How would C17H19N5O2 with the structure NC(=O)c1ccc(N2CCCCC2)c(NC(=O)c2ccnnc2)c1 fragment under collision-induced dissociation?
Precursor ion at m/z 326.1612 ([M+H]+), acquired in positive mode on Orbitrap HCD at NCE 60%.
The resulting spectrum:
54.034	21	C3H4N+
81.044	82	C4H5N2+
82.028	18
100.039	23
109.039	100	C5H5N2O+
130.065	18
162.066	37	C8H8N3O+
173.107	59	C11H13N2+
175.123	22	C11H15N2+
190.061	39	C9H8N3O2+
214.098	17	C12H12N3O+
216.113	24	C12H14N3O+
